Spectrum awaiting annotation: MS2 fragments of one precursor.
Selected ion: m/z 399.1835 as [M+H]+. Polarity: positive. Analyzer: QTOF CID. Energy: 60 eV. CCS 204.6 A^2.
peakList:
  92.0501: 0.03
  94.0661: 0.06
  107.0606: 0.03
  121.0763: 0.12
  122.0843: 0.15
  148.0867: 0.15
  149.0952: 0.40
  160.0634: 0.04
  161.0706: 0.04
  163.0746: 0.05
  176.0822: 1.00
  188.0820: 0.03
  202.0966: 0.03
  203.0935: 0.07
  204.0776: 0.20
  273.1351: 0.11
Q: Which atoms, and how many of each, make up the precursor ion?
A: C21H24FN4O3+
Q: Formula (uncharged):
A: C21H23FN4O3
Q: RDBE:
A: 12
Q: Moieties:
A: amide, benzene ring, piperidine, pyrazole, pyrimidine, aryl fluoride
Q: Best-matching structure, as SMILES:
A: Cc1nc2cc(=O)[nH]n2c(C)c1CC(=O)N1CCC(Oc2ccc(F)cc2)CC1
